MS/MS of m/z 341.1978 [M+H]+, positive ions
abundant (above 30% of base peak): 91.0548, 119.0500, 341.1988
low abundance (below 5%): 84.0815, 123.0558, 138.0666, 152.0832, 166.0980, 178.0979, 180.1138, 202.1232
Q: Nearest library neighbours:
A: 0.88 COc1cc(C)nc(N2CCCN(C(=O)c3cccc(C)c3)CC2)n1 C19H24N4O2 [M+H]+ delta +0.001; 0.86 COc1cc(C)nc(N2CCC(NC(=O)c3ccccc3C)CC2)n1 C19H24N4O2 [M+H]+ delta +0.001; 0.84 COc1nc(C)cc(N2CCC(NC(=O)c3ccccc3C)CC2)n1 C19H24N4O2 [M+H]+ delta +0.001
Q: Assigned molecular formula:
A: C19H24N4O2
Q: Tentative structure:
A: Cc1cccc(C(=O)N2CCCN(c3cc(C)nc(OC)n3)CC2)c1
Q: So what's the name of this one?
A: 1-(2-methoxy-6-methylpyrimidin-4-yl)-4-(3-methylbenzoyl)-1,4-diazepane
Q: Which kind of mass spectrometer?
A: Bruker timsTOF Pro 2
Q: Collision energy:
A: stepped 20/40/60 eV
Q: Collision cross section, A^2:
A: 177.7
